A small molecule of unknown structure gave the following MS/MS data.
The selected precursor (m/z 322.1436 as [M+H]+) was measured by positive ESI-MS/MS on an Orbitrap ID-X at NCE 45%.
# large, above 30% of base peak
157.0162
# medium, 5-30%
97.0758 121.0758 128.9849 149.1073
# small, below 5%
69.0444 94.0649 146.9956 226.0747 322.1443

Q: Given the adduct [M+H]+, what is the neutral mass? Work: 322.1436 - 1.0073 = 321.1363 Da.
Accurate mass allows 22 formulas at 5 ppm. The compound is C15H20ClN5O (+2.1 ppm, 8 rings plus double bonds).
Candidate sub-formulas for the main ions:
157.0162 C6H6ClN2O+, loss of C9H15N3
149.1073 C9H13N2+, loss of C6H8ClN3O
128.9849 C4H2ClN2O+, loss of C11H19N3
121.0758 C7H9N2+, loss of C8H12ClN3O
97.0758 C5H9N2+, loss of C10H12ClN3O
Give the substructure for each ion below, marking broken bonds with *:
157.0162 *C(=O)c1c(Cl)cnn1CC
149.1073 *CCCC(*)c1ccnn1CC
128.9849 *C(=O)c1c(Cl)cnn1*
121.0758 *CC(*)c1ccnn1CC
Name: 5-[1-(4-CHLORO-1-ETHYL-1H-PYRAZOLE-5-CARBONYL)PYRROLIDIN-2-YL]-1-ETHYL-1H-PYRAZOLE; Formula: C15H20ClN5O; SMILES: CCn1nccc1C1CCCN1C(=O)c1c(Cl)cnn1CC
Isomers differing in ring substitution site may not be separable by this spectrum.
